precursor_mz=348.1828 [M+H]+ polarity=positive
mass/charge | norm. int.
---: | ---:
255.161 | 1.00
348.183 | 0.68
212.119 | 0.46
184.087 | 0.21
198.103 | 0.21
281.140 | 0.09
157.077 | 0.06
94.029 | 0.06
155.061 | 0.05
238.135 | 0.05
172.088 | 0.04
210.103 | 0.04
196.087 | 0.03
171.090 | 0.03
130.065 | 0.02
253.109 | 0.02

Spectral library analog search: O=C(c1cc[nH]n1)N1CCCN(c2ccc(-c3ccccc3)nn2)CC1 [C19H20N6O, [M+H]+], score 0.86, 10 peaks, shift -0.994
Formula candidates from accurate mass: C20H21N5O (+2.6 ppm), C11H27ClFN5O4 (+5.7 ppm), C11H24F3N5O4 (-7.2 ppm); 38 CHNOPSFCl formulas within 10 ppm
So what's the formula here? C20H21N5O
Top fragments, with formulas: 281.140 C16H17N4O+, 255.161 C15H19N4+, 212.119 C13H14N3+, 198.103 C12H12N3+, 184.087 C11H10N3+
Annotated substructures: amide; benzene ring
Please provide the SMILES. O=C(c1ccc[nH]1)N1CCCN(c2ccc(-c3ccccc3)nn2)CC1
MS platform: Bruker timsTOF Pro 2
Which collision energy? 20/40/60 eV combined
Collision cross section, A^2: 180.3
